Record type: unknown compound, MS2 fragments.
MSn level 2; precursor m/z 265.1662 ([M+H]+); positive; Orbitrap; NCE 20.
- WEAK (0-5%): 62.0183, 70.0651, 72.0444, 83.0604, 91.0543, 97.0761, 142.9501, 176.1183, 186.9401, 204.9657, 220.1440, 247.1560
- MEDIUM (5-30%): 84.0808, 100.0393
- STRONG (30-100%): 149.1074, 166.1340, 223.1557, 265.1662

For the [M+H]+ case the neutral comes to 265.1662 - 1.0073 = 264.1589 Da.
5 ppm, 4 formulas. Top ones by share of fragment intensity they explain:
C13H20N4O2 +1.1 ppm, 98%
C10H21FN4O3 -3.2 ppm, 35%
C8H21ClN8 +4.4 ppm, 30%
C13H20N4O2 is favoured by the fragmentation data (+1.1 ppm; RDBE 6).
Here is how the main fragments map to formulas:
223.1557 C11H19N4O+, loss of ketene (C2H2O)
166.1340 C9H16N3+, loss of C4H5NO2
149.1074 C9H13N2+, loss of C4H8N2O2
100.0393 C4H6NO2+, loss of C9H15N3
84.0808 C5H10N+, loss of C8H11N3O2; tetrahydropyridinium (piperidine type)
Formula C13H20N4O2 - structure CC(=O)NCC(=O)N1CCCCC1c1ccnn1C.
